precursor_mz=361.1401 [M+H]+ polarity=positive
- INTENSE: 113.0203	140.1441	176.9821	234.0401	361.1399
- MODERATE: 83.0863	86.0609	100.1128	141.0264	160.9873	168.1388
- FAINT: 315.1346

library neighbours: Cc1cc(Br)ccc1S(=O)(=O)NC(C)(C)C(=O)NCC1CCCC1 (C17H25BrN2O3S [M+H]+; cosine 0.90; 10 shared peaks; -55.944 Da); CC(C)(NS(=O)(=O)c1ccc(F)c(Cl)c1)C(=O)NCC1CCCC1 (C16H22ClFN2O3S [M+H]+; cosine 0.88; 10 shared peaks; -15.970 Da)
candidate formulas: C9H22F2N8OS2 (+0.6 ppm), C10H22ClFN6O5 (+1.1 ppm), C10H18FN10O2P (-2.1 ppm), C16H22F2N2O3S (+2.5 ppm), C12H18F2N8OS (+10.0 ppm); 96 CHNOPSFCl formulas within 10 ppm
formula: C16H22F2N2O3S
fragments: 234.0401 C9H10F2NO2S+; 140.1441 C9H18N+; 113.0203 C6H3F2+
smiles: O=C(NCC1CCCC1)C(C)(C)NS(=O)(=O)c1ccc(F)c(F)c1
instrument: Bruker timsTOF Pro 2
collision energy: 20/40/60 eV combined
ccs: 185.2
